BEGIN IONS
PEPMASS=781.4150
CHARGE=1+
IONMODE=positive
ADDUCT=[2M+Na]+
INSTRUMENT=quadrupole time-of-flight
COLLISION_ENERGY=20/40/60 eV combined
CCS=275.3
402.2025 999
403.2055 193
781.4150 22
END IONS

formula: C20H25N7O
precursor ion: C40H50N14NaO2+
